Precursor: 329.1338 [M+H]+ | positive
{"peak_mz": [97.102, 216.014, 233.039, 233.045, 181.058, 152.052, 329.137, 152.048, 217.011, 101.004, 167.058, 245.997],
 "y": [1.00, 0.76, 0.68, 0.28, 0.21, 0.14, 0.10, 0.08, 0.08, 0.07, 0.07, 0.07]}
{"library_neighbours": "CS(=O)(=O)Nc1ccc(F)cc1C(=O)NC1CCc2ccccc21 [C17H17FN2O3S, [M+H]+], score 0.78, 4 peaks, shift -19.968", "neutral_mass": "328.1257", "formula": "C15H21FN2O3S", "fragments": "233.039 C8H10FN2O3S+, 216.014 C8H7FNO3S+, 97.102 C7H13+", "smiles": "CC(=O)Nc1cc(S(=O)(=O)NCC2(C)CCCC2)ccc1F", "instrument": "Bruker timsTOF Pro 2", "collision_energy": "20 eV", "ccs": "188.8"}
